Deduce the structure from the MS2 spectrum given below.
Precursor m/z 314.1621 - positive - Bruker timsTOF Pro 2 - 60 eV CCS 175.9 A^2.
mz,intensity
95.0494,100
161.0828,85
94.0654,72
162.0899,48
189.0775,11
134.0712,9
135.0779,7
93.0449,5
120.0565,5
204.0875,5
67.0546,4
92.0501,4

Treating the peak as [M+H]+ leaves a neutral of 314.1621 - 1.0073 = 313.1548 Da.
Mass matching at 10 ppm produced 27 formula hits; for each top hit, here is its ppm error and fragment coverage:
C14H24N3O3P -2.3 ppm, 100%
C16H19N5O2 +3.0 ppm, 100%
C11H20ClN9 +5.8 ppm, 99%
C11H17F2N9 -8.5 ppm, 100%
Fragment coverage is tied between C16H19N5O2 and C11H17F2N9; the assignment is C16H19N5O2 (+3.0 ppm, RDBE 10).
Fragment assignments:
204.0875 C9H10N5O+, loss of C7H10O
189.0775 C9H9N4O+, loss of C7H11NO
161.0828 C8H9N4+, loss of C8H11NO2
95.0494 C6H7O+, loss of C10H13N5O
94.0654 C6H8N+, loss of C10H12N4O2
92.0501 C6H6N+, loss of C10H14N4O2
67.0546 C5H7+, loss of C11H13N5O2
For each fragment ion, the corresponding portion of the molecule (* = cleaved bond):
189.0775 *C(=O)Cc1c(C)nc2ncnn2c1C
161.0828 *Cc1c(C)nc2ncnn2c1C
95.0494 *Cc1ccc(C)o1
Note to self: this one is N(C)(Cc1ccc(C)o1)C(=O)Cc1c(C)nc2ncnn2c1C, C16H19N5O2.
